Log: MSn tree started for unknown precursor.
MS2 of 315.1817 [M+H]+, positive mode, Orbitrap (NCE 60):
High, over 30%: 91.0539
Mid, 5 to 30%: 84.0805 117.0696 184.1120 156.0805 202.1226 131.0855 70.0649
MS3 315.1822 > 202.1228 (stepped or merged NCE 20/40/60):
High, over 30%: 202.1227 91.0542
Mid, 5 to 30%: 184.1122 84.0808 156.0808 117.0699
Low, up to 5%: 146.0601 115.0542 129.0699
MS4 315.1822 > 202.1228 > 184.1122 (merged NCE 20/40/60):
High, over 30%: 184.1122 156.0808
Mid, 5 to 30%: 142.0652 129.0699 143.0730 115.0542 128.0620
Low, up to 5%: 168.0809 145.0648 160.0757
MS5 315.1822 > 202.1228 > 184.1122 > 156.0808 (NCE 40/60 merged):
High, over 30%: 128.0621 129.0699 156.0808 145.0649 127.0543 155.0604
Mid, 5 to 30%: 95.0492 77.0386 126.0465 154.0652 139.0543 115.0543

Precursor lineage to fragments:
C17H23N4O2+ -(C4H7N3O)-> C13H16NO+ -(H2O)-> C13H14N+ -(C2H4)-> C11H10N+
Predicted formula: C17H22N4O2. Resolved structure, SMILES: Cc1noc(CNC(=O)N2CCCCC2Cc2ccccc2)n1.
